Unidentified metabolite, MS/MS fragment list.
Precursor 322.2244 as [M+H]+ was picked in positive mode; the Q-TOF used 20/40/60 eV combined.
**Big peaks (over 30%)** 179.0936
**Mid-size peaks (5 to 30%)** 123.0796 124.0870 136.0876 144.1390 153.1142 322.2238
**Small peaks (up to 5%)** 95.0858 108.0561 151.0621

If [M+H]+ is correct, the neutral compound is 322.2244 - 1.0073 = 321.2171 Da.
Against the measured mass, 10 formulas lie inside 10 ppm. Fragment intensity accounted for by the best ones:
C13H28FN5O3 -1.5 ppm, 87%
C16H27N5O2 +2.0 ppm, 100%
C14H32N3O3P -3.1 ppm, 73%
C16H35NOS2 +3.5 ppm, 66%
C14H26F3N5 +9.6 ppm, 80%
C16H27N5O2 was retained as the molecular formula: +2.0 ppm, RDBE 6, best fragment agreement.
Major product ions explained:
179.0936 C8H11N4O+, loss of C8H17NO
153.1142 C7H13N4+, loss of C9H15NO2
144.1390 C8H18NO+, loss of C8H10N4O
136.0876 C7H10N3+, loss of C9H18N2O2
124.0870 C6H10N3+, loss of C10H18N2O2
123.0796 C8H11O+, loss of C8H17N5O
108.0561 C5H6N3+, loss of C11H22N2O2
Fragment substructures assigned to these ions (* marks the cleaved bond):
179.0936 *C(=O)NCCc1nnc2n1CCC2
153.1142 *NCCc1nnc2n1CCC2
144.1390 *NCC1(CCOC)CCC1
136.0876 *CCc1nnc2n1CCC2
Formula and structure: C16H27N5O2; COCCC1(CNC(=O)NCCc2nnc3n2CCC3)CCC1
